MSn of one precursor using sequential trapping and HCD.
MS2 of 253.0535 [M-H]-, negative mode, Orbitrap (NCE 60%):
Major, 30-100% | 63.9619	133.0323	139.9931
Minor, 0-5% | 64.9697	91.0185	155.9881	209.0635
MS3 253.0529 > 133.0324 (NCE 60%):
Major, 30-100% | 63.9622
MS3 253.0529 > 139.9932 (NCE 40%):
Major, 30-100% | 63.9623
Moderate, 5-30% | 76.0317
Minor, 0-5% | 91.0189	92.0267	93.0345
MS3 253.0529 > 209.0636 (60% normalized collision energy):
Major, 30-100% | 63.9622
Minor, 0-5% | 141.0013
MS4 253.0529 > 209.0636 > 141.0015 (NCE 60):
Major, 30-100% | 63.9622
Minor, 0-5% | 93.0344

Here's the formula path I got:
C12H13O4S- -(C7H4O2)-> C5H9O2S-
C12H13O4S- -(C6H9O2)-> C6H4O2S-
C12H13O4S- -(CO2)-> C11H13O2S- -(C5H8)-> C6H5O2S-
{"formula": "C12H14O4S", "smiles": "C1(S(=O)(=O)c2ccc(C(=O)O)cc2)CCCC1", "name": "4-(cyclopentanesulfonyl)benzoic acid"}
